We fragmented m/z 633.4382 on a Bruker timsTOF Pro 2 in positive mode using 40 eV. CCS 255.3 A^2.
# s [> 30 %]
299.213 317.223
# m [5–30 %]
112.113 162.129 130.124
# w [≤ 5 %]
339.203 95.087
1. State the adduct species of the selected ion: [2M+H]+
2. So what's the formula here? C19H28N2O2
3. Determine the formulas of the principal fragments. 317.223 C19H29N2O2+, 299.213 C19H27N2O+, 162.129 C11H16N+, 130.124 C7H16NO+, 112.113 C7H14N+
4. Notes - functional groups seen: alcohol, urea, benzene ring
5. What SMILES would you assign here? c1cccc2c1CC(C)(CNC(=O)NCC1CCCC(O)C1)C2
6. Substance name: 1-[(3-hydroxycyclohexyl)methyl]-3-[(2-methyl-2,3-dihydro-1H-inden-2-yl)methyl]urea
